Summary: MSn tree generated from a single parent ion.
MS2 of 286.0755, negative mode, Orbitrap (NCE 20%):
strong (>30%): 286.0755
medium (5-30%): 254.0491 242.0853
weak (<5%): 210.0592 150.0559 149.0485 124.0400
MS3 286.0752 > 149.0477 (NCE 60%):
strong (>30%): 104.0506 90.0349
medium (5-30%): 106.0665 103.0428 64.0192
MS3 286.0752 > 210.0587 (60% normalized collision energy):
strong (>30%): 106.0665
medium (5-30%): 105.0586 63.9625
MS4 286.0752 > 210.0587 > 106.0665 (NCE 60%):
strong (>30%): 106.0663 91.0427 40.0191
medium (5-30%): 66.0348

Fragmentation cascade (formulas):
C12H16NO5S- -(C4H9O3S)-> C8H7NO2-
C12H16NO5S- -(C2H4O3)-> C10H12NO2S- -(C3H4O2S)-> C7H8N-
Adduct	[M-H]-
Formula	C12H17NO5S
Smiles	COC(C)CS(=O)(=O)Nc1ccc(C(=O)O)c(C)c1
Name	4-(2-methoxypropanesulfonamido)-2-methylbenzoic acid
